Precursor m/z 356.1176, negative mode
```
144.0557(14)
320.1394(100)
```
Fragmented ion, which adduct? [M+Cl]-. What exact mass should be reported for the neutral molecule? 321.1477. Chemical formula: C19H19N3O2. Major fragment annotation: 320.1394 C19H18N3O2-. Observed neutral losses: ClH (hydrogen chloride) to 320.1394. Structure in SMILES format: CCOC(=O)c1nc(NC(C)c2ccccc2)c2ccccc2n1. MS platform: Orbitrap ID-X. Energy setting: stepped or merged NCE 15/20/60.
